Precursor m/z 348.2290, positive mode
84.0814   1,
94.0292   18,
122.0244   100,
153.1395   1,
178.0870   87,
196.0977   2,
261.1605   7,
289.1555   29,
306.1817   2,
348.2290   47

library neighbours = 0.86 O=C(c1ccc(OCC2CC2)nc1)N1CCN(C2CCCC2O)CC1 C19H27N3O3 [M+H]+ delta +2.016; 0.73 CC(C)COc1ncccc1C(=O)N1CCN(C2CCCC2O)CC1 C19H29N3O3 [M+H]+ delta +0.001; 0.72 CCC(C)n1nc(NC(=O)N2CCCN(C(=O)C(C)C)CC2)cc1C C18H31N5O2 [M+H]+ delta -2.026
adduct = [M+H]+
candidate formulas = C19H29N3O3 (+2.4 ppm), C17H26FN7 (-4.7 ppm), C14H29F4N3O2 (+6.1 ppm); 19 CHNOPSFCl formulas within 10 ppm
formula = C19H29N3O3
groups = amide, lactam, pyridine, piperazine
smiles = CC(C)Cn1cccc(C(=O)N2CC(=O)N(C(C)C)C(C)(C)C2)c1=O
instrument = Bruker timsTOF Pro 2
collision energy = 20/40/60 eV combined
ccs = 187.3
